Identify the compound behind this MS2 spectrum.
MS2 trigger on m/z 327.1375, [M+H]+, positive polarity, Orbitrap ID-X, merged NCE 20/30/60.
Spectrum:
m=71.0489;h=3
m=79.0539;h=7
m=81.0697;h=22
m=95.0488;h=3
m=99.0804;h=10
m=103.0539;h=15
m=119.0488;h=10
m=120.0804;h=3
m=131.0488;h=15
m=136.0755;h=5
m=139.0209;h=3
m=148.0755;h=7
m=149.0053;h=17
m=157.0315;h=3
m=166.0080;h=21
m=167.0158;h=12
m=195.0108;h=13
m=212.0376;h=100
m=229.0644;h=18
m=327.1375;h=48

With [M+H]+ as the ion type, we get M = 327.1375 - 1.0073 = 326.1302.
The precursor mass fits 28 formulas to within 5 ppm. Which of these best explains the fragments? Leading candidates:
C13H16F2N6O2 -0.2 ppm, 86%
C15H22N2O4S +0.6 ppm, 94%
C14H20FN4O2P -1.7 ppm, 77%
C10H23ClN6O2S +3.2 ppm, 62%
C16H15FN6O +3.3 ppm, 86%
The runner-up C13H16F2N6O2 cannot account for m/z 166.0080, which C15H22N2O4S explains as C8H6O2S+.
Fragment-based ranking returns C15H22N2O4S; error = +0.6 ppm, RDBE = 6.
Proposed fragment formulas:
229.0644 C9H13N2O3S+, loss of C6H10O
212.0376 C9H10NO3S+, loss of C6H13NO
166.0080 C8H6O2S+, loss of C7H17N2O2
149.0053 C8H5OS+, loss of C7H18N2O3
131.0488 C9H7O+, loss of C6H16N2O3S
103.0539 C8H7+, loss of C7H16N2O4S
81.0697 C6H9+, loss of C9H14N2O4S
Bond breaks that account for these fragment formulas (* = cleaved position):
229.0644 *NC(=O)c1cc(C)c(C)c(S(N)(=O)=O)c1
212.0376 *C(=O)c1cc(C)c(C)c(S(N)(=O)=O)c1
166.0080 *c1cc(C)c(C)c(S(*)(=O)=O)c1
131.0488 *C(=O)c1cc(*)c(C)c(C)c1
This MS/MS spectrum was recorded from Cc1cc(C(=O)NC2CCCOCC2)cc(S(N)(=O)=O)c1C, which has the formula C15H22N2O4S.
